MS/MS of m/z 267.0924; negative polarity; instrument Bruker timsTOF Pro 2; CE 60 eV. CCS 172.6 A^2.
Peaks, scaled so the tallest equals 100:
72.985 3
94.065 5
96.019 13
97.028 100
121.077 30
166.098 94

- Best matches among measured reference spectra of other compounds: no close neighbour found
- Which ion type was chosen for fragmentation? [M-H]-
- Neutral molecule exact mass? 268.0994
- Formulas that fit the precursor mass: C9H10F2N8 (+0.1 ppm), C11H16N4O2S (+1.0 ppm), C8H17FN4O3S (-3.2 ppm), C8H15ClF2N6 (-6.7 ppm); 23 CHNOPSFCl formulas within 10 ppm
- Determine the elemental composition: C11H16N4O2S
- What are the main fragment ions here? 121.077 C7H9N2-, 97.028 C5H5O2-, 94.065 C6H8N-
- Lost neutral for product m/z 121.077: C4H6N2O2S
- Can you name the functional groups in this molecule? amide
- Please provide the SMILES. C(=O)(Nc1nncs1)C(NC(C)=O)C1CCCC1
